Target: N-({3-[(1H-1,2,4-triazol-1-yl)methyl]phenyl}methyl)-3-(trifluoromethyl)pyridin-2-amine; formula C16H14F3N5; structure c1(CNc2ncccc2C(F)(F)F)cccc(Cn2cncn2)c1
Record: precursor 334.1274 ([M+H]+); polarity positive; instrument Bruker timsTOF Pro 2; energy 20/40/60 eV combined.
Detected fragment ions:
ProductMz:
128.032 146.022 172.088 173.033 198.073 205.070 225.082 245.090 265.096 294.116 314.122 334.129
Abund:
0.211 0.146 0.165 0.040 0.040 0.060 0.091 0.219 1.000 0.085 0.051 0.094
ann:
[C6H4F2N+] [C6H3F3N+] [C10H10N3+] [C7H4F3N2+] - - [C14H10FN2+] [C14H11F2N2+] [C14H12F3N2+] [C16H13FN5+] [C16H14F2N5+] [C16H15F3N5+]
